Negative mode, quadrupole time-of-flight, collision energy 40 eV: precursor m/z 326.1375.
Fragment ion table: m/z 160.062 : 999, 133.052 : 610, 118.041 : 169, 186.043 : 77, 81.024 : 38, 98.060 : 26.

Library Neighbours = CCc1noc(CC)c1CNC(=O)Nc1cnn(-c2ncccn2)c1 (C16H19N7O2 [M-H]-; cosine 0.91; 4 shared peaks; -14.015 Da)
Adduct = [M-H]-
Formula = C15H17N7O2
Precursor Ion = C15H16N7O2-
Fragments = 186.043 C8H4N5O-, 160.062 C7H6N5-, 133.052 C6H5N4-, 118.041 C6H4N3-
Smiles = Cc1noc(C)c1C(C)NC(=O)Nc1cnn(-c2ncccn2)c1
